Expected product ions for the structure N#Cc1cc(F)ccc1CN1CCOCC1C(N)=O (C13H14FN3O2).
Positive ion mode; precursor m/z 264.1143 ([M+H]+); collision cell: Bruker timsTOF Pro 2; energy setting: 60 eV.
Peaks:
Major: m/z 134.0406,107.0294
Moderate: m/z 83.0290
Minor: m/z 114.0339,81.0128
Ion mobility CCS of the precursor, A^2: 155.5
